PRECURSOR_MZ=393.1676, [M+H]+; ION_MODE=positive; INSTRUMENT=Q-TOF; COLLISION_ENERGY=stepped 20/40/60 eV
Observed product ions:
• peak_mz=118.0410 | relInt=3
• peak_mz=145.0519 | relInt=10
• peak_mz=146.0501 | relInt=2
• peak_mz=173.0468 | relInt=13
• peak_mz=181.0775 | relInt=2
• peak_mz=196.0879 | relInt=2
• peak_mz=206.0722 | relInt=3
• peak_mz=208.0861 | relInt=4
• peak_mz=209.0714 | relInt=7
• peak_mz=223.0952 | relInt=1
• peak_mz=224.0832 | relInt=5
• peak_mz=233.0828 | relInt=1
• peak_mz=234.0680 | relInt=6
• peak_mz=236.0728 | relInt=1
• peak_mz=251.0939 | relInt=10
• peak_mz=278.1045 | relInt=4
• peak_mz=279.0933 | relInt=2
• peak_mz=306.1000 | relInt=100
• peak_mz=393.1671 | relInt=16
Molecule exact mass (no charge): 392.1597
Formula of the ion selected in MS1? C20H21N6O3+
Formula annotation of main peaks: 306.1000 C16H12N5O2+, 173.0468 C8H5N4O+, 145.0519 C7H5N4+
What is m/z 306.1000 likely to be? C16H12N5O2+
Which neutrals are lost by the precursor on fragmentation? C4H9NO (morpholine) to 306.1000
Which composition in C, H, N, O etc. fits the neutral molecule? C20H20N6O3
Number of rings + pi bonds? 14
Anyone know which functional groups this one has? amide, benzene ring, pyridine, morpholine
Name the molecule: N-[4-methyl-3-(morpholine-4-carbonyl)phenyl]-2-(1H-1,2,4-triazol-1-yl)pyridine-4-carboxamide
Connectivity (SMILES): Cc1ccc(NC(=O)c2ccnc(-n3cncn3)c2)cc1C(=O)N1CCOCC1
